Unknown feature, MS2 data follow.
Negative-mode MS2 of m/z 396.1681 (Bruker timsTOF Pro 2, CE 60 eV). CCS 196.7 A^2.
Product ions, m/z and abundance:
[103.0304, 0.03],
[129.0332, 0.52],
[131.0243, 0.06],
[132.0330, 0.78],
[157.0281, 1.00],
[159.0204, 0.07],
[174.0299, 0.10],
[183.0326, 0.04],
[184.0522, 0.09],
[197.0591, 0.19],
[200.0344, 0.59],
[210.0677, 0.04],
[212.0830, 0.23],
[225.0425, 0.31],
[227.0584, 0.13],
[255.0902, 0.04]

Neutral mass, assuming [M-H]-: 396.1681 + 1.0073 = 397.1754 Da.
With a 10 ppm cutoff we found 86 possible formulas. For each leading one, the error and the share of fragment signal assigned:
C20H23N5O4 +0.9 ppm, 100%
C18H25F2N5OS +1.5 ppm, 100%
C17H24FN5O5 -1.9 ppm, 99%
Tie-break: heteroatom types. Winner C20H23N5O4 (+0.9 ppm, RDBE 12); runner-up C18H25F2N5OS needs more element kinds.
Taking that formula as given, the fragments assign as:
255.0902 C13H11N4O2-, loss of C7H11NO2
227.0584 C11H7N4O2-, loss of C9H15NO2
225.0425 C11H5N4O2-, loss of C9H17NO2
183.0326 C9H3N4O-, loss of C11H19NO3
159.0204 C8H3N2O2-, loss of C12H19N3O2
131.0243 C7H3N2O-, loss of C13H19N3O3
103.0304 C6H3N2-, loss of C14H19N3O4
Formula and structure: C20H23N5O4; O=C1CCC(c2noc(-c3cccc4[nH]c(=O)[nH]c34)n2)CN1CC1CCOCC1
